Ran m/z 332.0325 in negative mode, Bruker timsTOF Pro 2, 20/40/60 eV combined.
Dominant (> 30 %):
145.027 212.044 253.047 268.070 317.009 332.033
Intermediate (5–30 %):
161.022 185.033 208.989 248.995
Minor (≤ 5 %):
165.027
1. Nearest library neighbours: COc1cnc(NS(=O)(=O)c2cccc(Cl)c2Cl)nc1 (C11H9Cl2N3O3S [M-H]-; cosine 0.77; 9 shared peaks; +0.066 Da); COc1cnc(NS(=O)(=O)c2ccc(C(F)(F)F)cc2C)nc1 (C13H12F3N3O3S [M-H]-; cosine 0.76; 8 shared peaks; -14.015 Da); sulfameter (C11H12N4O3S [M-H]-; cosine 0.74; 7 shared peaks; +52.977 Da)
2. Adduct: [M-H]-
3. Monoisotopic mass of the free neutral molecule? 333.0395
4. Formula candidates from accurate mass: C12H10F3N3O3S (+0.8 ppm), C7H13F5NO6P (-0.9 ppm), C12H13ClF5NS (+6.1 ppm), C11H16N3O3PS2 (+8.1 ppm); 94 CHNOPSFCl formulas within 10 ppm
5. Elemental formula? C12H10F3N3O3S
6. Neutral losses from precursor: CH3 (a methyl radical) to 317.009
7. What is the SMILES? COc1cnc(NS(=O)(=O)c2ccc(C(F)(F)F)cc2)nc1
8. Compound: N-(5-methoxypyrimidin-2-yl)-4-(trifluoromethyl)benzene-1-sulfonamide
